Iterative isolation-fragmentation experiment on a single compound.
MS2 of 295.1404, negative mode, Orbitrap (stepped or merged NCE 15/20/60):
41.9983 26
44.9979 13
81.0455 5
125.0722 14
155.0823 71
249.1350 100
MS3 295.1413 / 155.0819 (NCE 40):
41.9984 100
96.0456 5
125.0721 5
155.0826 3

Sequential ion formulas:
C13H19N4O4-, minus C6H8N2O2 gives C7H11N2O2-
Which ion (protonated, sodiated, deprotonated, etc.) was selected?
[M+HCOO]-
Predicted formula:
C12H18N4O2
Best-matching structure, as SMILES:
Cc1[nH]cnc1CNC(=O)C12CNCC1COC2
